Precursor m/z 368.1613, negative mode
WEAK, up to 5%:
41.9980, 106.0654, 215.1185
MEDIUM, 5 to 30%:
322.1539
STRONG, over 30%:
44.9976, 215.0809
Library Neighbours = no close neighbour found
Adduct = [M+HCOO]-
Formula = C19H21N3O2
Fragments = 41.9980 CNO-
Diagnostic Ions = 41.9980 = cyanate
Groups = alcohol, urea, benzene ring, indole
Smiles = c1cc(C(O)CNC(=O)Nc2ccccc2C)cc2ccn(C)c12
Instrument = Orbitrap ID-X
Collision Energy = 15% (normalized)
